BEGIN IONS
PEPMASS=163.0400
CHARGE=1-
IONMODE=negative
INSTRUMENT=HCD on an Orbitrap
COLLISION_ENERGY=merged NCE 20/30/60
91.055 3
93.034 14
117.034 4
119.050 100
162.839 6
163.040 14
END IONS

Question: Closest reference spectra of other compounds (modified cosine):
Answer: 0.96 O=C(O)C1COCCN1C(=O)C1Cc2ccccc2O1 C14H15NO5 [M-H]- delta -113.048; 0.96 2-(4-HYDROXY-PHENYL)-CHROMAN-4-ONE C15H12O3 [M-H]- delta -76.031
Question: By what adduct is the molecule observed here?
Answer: [M-H]-
Question: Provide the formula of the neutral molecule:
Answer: C9H8O3
Question: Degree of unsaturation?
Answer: 6
Question: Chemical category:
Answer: Phenylpropanoids and polyketides > Cinnamic acids and derivatives > Hydroxycinnamic acids and derivatives
Question: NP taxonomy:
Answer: Shikimates and Phenylpropanoids / Phenylpropanoids (C6-C3)
Question: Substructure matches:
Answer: carboxylic acid, phenol, benzene ring
Question: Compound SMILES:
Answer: c1(C=CC(=O)O)ccc(O)cc1
Question: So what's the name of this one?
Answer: p-coumaric acid
Question: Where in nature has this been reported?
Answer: Olea europaea, Vitis vinifera, Malus pumila, Malus domestica, among others
